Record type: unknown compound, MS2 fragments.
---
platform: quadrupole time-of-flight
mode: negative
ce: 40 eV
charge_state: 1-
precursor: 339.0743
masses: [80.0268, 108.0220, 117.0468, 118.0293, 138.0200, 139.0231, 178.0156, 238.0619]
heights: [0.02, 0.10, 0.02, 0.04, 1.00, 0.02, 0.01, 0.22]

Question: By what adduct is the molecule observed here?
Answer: [M-H]-
Question: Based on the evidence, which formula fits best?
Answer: C16H12N4O5
Question: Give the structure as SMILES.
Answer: O=C(COc1cccc([N+](=O)[O-])c1)Nc1cccc(-c2nnco2)c1
